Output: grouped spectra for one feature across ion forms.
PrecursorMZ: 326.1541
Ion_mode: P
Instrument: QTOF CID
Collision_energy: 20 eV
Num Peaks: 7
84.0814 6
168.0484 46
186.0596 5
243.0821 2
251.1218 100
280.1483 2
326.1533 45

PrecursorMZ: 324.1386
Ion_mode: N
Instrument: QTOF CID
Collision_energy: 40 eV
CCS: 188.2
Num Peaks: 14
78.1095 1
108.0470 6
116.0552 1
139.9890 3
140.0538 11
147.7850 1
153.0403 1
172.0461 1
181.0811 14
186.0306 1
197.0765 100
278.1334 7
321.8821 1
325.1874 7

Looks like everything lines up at 325.1468 from 326.1541 as [M+H]+, 325.1459 from 324.1386 as [M-H]- neutral.
formula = C15H23N3O3S
fragments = from the [M+H]+ precursor, 251.1218 C13H19N2OS+, 168.0484 C8H10NOS+, 84.0814 C5H10N+
smiles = CC(C)Cc1nc(C(=O)N2CCC(C)(NCC(=O)O)C2)cs1
